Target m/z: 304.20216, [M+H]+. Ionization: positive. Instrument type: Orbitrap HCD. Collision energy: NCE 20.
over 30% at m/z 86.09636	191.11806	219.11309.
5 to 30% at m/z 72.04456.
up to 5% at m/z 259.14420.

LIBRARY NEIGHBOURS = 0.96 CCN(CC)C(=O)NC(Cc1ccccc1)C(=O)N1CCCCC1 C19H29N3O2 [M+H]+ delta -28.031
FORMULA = C17H25N3O2
FRAGMENTS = 259.14420 C15H19N2O2+; 219.11309 C12H15N2O2+; 191.11806 C11H15N2O+; 86.09636 C5H12N+; 72.04456 C3H6NO+
SMILES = c1(CC(NC(=O)N(C)C)C(=O)N2CCCCC2)ccccc1
